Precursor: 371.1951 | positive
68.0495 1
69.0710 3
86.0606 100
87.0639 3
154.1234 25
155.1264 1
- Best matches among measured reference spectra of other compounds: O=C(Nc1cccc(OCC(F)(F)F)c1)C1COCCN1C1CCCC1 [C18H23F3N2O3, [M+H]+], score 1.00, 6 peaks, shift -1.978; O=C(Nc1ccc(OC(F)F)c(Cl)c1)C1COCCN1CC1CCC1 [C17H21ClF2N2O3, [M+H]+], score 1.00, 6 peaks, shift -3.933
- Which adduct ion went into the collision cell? [M+H]+
- Formulas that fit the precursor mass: C17H30F3O3P (-1.7 ppm), C19H25F3N2O2 (+2.7 ppm), C22H24F2N2O (+5.8 ppm), C15H21F3N8 (+10.0 ppm); 62 CHNOPSFCl formulas within 10 ppm
- What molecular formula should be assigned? C19H25F3N2O2
- Fragment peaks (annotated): 154.1234 C9H16NO+, 86.0606 C4H8NO+
- Loss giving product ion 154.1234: C10H10F3NO
- 2D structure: O=C(Nc1cccc(CCC(F)(F)F)c1)C1COCCN1C1CCCC1
- Which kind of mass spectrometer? Bruker timsTOF Pro 2
- Energy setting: 60 eV
- Collision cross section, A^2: 178.2
